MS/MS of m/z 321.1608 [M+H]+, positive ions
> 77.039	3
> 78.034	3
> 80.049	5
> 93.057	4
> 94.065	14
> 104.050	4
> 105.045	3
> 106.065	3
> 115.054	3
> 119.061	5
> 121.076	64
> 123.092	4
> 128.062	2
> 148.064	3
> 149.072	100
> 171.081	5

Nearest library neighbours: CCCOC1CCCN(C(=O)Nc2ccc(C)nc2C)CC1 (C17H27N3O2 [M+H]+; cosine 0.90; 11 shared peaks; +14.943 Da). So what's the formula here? C20H20N2O2. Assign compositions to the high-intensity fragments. 171.081 C12H11O+; 149.072 C8H9N2O+; 123.092 C7H11N2+; 121.076 C7H9N2+; 119.061 C7H7N2+; 104.050 C7H6N+; 94.065 C6H8N+; 93.057 C6H7N+. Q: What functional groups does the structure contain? amide, benzene ring, pyridine, furan. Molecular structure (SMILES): c1c2c(cc3occ(CC(=O)Nc4c(C)ccnc4C)c13)CCC2. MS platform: Bruker timsTOF Pro 2. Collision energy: 60 eV. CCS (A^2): 179.3.
